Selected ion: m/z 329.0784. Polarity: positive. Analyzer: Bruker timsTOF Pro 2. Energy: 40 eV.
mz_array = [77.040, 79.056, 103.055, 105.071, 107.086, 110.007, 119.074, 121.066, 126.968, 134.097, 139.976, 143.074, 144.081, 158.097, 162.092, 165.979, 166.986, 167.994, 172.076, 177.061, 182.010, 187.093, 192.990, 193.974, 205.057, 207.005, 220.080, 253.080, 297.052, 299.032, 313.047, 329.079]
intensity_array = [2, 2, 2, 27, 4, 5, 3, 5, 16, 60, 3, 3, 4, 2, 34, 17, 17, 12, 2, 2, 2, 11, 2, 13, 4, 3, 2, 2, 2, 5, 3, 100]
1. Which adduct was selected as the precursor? [M+H]+
2. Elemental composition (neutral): C17H16N2OS2
3. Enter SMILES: Cc1cccc(N(C)C(=O)c2cnc(-c3ccsc3)s2)c1C
4. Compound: N-(2,3-dimethylphenyl)-N-methyl-2-(thiophen-3-yl)-1,3-thiazole-5-carboxamide
